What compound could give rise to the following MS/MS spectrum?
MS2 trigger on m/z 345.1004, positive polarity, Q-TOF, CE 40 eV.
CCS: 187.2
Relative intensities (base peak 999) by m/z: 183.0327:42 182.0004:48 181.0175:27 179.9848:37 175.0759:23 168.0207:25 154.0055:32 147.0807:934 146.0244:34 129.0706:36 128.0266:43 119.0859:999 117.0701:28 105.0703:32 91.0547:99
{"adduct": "[M+H]+", "precursor_ion": "C18H18ClN2O3+", "formula": "C18H17ClN2O3", "rdbe": "11", "groups": "amide, benzene ring, aryl chloride", "smiles": "Cc1cc2c(cc1C)C(C(=O)Nc1cc(C(N)=O)ccc1Cl)CO2"}
